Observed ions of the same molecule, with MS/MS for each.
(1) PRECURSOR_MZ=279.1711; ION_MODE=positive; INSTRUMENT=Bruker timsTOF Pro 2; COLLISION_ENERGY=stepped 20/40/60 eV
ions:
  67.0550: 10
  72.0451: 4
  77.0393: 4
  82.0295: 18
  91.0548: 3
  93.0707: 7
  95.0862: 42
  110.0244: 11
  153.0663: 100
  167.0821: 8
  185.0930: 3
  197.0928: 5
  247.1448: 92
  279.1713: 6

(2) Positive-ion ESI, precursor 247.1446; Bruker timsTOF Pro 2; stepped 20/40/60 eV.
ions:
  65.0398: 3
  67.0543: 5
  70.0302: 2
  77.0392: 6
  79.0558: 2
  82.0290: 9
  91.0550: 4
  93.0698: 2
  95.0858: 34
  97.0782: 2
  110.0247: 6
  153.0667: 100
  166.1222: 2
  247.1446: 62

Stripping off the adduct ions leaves 278.1638 from 279.1711 as [M+H]+, 278.1635 from 247.1446 as [M+H-CH3OH]+.
Formula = C15H22N2O3
Fragments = from the [M+H-CH3OH]+ precursor, 153.0667 C7H9N2O2+; 110.0247 C5H4NO2+; 95.0858 C7H11+; 82.0290 C4H4NO+; 67.0543 C5H7+
Smiles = COCCN(CC1CC=CCC1)C(=O)c1cc(C)no1
Name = N-[(cyclohex-3-en-1-yl)methyl]-N-(2-methoxyethyl)-3-methyl-1,2-oxazole-5-carboxamide
